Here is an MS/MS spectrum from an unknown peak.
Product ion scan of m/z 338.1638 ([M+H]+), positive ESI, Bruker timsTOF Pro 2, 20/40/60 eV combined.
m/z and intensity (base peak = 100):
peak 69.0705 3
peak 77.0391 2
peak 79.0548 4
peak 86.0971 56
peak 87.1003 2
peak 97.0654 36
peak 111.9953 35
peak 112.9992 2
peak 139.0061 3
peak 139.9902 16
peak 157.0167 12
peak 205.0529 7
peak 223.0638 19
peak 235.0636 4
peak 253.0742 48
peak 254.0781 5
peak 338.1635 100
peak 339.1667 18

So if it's [M+H]+, the molecule itself is 338.1638 - 1.0073 = 337.1565 Da.
Mass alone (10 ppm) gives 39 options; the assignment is C17H24ClN3O2, error +2.4 ppm, RDBE 7.
Interpreting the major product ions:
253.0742 C12H14ClN2O2+, loss of piperidine (C5H11N)
235.0636 C12H12ClN2O+, loss of C5H13NO
223.0638 C11H12ClN2O+, loss of C6H13NO
205.0529 C11H10ClN2+, loss of C6H15NO2
157.0167 C6H6ClN2O+, loss of C11H19NO
139.9902 C6H3ClNO+, loss of C11H22N2O
111.9953 C5H3ClN+, loss of C12H22N2O2
97.0654 C6H9O+, loss of C11H16ClN3O
86.0971 C5H12N+, loss of C12H13ClN2O2
Parts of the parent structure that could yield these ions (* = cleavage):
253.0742 *C1(CNC(=O)c2cc(Cl)ccn2)CCOCC1
157.0167 *NC(=O)c1cc(Cl)ccn1
139.9902 *C(=O)c1cc(Cl)ccn1
111.9953 *c1cc(Cl)ccn1
Our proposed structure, O=C(NCC1(N2CCCCC2)CCOCC1)c1cc(Cl)ccn1, matches the formula C17H24ClN3O2.
